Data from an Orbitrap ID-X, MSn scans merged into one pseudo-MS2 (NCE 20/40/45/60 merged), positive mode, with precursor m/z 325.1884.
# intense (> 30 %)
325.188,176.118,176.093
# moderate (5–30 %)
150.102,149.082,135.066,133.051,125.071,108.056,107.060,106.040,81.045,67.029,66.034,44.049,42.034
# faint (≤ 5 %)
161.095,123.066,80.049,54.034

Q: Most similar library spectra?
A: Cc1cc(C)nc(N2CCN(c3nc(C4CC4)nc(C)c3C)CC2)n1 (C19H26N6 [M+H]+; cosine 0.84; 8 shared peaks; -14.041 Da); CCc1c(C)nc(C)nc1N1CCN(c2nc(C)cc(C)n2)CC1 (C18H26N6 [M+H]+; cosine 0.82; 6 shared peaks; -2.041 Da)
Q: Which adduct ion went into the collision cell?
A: [M+H]+
Q: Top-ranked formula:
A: C16H20N8
Q: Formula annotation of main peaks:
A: 176.118 C10H14N3+; 176.093 C8H10N5+; 150.102 C8H12N3+; 133.051 C6H5N4+; 66.034 C4H4N+
Q: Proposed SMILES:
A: Cc1cc(C)nc(N2CCN(c3ncnc4ncn(C)c34)CC2)n1
